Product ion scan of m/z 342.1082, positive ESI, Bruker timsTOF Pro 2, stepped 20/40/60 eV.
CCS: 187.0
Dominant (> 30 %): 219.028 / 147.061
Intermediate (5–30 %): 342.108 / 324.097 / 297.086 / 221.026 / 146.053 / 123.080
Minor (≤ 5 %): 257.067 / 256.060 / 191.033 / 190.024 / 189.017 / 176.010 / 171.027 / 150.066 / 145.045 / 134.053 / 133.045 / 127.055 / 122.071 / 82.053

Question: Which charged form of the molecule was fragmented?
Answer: [M+H]+
Question: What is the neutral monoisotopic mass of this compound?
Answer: 341.0998
Question: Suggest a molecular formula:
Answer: C18H16FN3OS
Question: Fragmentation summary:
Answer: 324.097 C18H15FN3S+; 219.028 C12H8FOS+
Question: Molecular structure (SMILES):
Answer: Cc1nccc(CNC(=O)c2cc(-c3ccc(F)cc3)c(C)s2)n1
